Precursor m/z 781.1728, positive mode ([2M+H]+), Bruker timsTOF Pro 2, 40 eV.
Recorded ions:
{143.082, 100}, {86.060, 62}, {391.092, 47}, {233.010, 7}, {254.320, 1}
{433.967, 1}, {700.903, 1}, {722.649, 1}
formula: C14H14ClF3N6O2
precursor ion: C28H29Cl2F6N12O4+
fragments: 143.082 C6H11N2O2+, 86.060 C4H8NO+
groups: amide, alcohol, tertiary amine, benzene ring, pyrrolidine, trifluoromethyl, aryl chloride
smiles: NC(=O)C1CC(O)CN1Cc1nnnn1-c1ccc(Cl)cc1C(F)(F)F
